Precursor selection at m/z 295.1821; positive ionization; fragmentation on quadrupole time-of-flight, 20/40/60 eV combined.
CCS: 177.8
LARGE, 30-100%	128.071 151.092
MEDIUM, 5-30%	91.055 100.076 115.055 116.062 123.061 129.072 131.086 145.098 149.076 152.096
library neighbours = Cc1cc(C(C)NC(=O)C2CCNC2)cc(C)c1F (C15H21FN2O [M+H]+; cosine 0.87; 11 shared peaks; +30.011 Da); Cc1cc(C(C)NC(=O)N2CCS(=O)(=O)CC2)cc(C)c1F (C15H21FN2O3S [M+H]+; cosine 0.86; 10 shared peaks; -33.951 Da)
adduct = [M+H]+
formula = C16H23FN2O2
smiles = CNC(=O)CCCC(=O)NC(C)c1cc(C)c(F)c(C)c1
name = N'-[1-(4-fluoro-3,5-dimethylphenyl)ethyl]-N-methylpentanediamide
